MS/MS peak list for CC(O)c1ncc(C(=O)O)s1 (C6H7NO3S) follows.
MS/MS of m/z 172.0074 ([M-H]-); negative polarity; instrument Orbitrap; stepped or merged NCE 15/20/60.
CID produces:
BIG PEAKS: 56.9799 128.0169 [C5H6NOS-] | MID-SIZE PEAKS: 83.9908 [C3H2NS-] | SMALL PEAKS: 172.0065 [C6H6NO3S-]
